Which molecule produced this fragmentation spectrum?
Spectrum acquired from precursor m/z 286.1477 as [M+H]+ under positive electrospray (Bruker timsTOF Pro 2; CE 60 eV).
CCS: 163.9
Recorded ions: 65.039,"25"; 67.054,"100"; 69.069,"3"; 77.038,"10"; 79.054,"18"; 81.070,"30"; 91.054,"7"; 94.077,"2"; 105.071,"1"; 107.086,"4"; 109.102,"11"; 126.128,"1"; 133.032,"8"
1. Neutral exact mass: 285.1399
2. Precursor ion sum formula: C14H24NO3S+
3. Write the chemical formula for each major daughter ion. 133.032 C5H9O2S+, 109.102 C8H13+, 91.054 C7H7+, 81.070 C6H9+, 79.054 C6H7+, 77.038 C6H5+, 67.054 C5H7+, 65.039 C5H5+
4. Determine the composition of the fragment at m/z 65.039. C5H5+
5. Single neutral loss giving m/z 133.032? C9H15NO
6. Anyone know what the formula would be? C14H23NO3S
7. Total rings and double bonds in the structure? 4
8. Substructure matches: amide
9. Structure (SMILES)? C1CC(C(=O)NC2CCC3(CC2)CC3)CCS1(=O)=O
